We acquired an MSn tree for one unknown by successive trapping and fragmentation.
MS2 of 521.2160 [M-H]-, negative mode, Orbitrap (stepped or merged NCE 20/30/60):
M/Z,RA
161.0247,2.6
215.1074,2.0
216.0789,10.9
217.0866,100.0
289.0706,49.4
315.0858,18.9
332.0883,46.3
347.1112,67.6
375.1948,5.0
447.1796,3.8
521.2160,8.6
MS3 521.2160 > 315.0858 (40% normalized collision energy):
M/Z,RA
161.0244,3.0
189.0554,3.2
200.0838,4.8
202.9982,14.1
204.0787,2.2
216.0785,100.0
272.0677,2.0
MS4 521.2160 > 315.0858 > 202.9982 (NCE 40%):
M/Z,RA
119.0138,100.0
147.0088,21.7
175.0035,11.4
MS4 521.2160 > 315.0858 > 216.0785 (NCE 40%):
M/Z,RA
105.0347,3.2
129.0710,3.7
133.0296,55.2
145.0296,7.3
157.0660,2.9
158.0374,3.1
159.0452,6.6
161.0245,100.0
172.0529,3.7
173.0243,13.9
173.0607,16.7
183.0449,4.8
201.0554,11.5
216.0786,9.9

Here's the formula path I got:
C30H33O8- -(C13H18O2)-> C17H15O6- -(C4H3O3)-> C13H12O3-
Give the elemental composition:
C30H34O8
SMILES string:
COC(=O)C1(Cc2ccc(O)c(CC=C(C)C)c2)OC(=O)C(OC)=C1c1cc(O)c(O)c(CC=C(C)C)c1
